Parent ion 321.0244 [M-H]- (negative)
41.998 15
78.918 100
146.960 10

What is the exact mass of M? 322.0317. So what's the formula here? C14H15BrN2O2. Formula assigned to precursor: C14H14BrN2O2-. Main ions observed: 78.918 Br-, 41.998 CNO-. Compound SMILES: Cn1cccc1C(O)CNC(=O)c1ccccc1Br. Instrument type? Orbitrap ID-X. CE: NCE 60.
